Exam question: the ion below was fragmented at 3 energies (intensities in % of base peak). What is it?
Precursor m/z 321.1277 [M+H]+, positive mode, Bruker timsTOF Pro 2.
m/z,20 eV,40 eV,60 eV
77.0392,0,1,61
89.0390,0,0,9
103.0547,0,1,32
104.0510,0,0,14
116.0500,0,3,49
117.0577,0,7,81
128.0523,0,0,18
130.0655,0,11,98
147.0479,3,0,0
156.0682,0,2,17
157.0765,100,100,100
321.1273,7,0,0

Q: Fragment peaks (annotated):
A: 157.0765 C10H9N2+; 77.0392 C6H5+
Q: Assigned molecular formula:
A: C16H20N2O3S
Q: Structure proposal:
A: O=S(=O)(CCC1CCCO1)Cc1ccn(-c2ccccc2)n1
